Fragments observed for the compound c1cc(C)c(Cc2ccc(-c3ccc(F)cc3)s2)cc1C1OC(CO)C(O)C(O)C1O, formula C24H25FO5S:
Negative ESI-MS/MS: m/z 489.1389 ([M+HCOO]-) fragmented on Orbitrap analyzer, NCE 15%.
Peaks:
mz,intensity,formula
44.998,100,
365.101,8,
425.122,10,C24H22FO4S-
443.133,5,C24H24FO5S-
489.138,20,
